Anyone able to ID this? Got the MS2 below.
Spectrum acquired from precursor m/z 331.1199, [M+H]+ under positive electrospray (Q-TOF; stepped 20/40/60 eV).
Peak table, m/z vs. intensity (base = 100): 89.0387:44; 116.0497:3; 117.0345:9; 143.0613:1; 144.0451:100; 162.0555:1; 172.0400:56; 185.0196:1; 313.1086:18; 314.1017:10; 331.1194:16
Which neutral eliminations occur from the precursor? H2O (water) to 313.1086
Which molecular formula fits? C19H14N4O2
Propose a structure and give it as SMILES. O=C(Nc1cccc(-c2ccn[nH]2)c1)c1cc2ccccc2c(=O)[nH]1
